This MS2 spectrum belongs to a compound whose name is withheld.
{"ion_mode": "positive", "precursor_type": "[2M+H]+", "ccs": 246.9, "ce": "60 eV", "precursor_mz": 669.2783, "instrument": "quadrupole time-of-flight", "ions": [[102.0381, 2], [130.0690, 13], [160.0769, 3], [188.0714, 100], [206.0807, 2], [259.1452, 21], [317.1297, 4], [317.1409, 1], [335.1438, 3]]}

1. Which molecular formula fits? C17H22N2O3S
2. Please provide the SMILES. c1ccc(C(=O)N2CCS(=O)C(C)(C)C2)cc1N1CCCC1=O
